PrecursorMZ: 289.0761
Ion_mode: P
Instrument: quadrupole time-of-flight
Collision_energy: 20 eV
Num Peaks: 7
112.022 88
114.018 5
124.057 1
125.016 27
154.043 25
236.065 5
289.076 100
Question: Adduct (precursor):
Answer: [M+H]+
Question: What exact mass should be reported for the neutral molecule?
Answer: 288.0681
Question: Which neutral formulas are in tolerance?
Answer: C13H12N4O2S (+2.5 ppm), C11H17N2O3PS (-3.2 ppm), C18H9FN2O (-3.7 ppm), C12H14ClFN2O3 (+3.9 ppm); 47 CHNOPSFCl formulas within 10 ppm
Question: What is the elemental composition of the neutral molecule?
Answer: C13H12N4O2S
Question: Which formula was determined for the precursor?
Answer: C13H13N4O2S+
Question: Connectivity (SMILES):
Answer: Cc1csc(Cn2c(=O)c(C#N)cn(C3CC3)c2=O)n1
